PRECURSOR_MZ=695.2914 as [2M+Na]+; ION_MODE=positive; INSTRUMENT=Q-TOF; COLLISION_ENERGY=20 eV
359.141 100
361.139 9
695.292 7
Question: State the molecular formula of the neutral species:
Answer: C17H24N2O3S
